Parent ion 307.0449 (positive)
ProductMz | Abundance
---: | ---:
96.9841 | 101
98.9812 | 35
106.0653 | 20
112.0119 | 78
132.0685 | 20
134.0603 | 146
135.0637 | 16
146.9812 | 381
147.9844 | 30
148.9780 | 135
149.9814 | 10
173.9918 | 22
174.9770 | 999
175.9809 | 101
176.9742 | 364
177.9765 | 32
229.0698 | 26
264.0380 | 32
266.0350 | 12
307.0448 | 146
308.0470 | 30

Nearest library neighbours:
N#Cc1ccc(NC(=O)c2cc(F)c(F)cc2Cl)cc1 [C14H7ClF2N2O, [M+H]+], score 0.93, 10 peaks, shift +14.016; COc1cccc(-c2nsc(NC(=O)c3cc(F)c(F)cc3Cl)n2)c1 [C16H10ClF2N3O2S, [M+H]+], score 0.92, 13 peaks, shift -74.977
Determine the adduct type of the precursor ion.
[M+H]+
Formula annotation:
C15H9ClF2N2O
Precursor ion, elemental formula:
C15H10ClF2N2O+
How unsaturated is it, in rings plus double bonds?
11
Structure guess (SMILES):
N#CCc1ccccc1NC(=O)c1cc(F)c(F)cc1Cl
Compound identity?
2-chloro-N-[2-(cyanomethyl)phenyl]-4,5-difluorobenzamide
Instrument:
Bruker timsTOF Pro 2
Collision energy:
20/40/60 eV combined
Collision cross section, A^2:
162.0
